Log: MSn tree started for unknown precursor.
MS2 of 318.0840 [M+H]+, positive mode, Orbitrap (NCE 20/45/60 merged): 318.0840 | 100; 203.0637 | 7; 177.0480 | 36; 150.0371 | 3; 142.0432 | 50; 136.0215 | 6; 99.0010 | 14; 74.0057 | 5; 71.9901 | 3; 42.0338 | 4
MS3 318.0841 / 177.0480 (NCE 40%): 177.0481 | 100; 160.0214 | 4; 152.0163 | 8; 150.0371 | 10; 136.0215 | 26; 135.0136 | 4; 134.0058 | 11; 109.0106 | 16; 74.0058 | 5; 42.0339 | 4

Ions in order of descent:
C14H16N5S2+, minus C5H7N3S gives C9H9N2S+
Q: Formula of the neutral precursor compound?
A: C14H15N5S2
Q: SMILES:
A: Cc1nnc(N2CCN(c3nsc4ccccc34)CC2)s1
